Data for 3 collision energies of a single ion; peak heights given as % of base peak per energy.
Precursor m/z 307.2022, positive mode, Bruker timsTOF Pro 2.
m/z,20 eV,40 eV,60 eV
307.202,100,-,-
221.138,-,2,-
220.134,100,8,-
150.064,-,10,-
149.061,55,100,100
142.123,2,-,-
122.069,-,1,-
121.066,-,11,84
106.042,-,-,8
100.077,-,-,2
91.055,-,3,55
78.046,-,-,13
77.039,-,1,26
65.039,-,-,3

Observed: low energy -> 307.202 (C17H27N2O3+) base peak; high energy -> 149.061 (C9H9O2+) base peak.
adduct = [M+H]+
fragments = 220.134 C13H18NO2+, 149.061 C9H9O2+, 121.066 C8H9O+, 91.055 C7H7+, 78.046 C6H6+, 77.039 C6H5+
formula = C17H26N2O3
smiles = COc1ccc(C(=O)NC(C)CCN2CCOCC2)c(C)c1
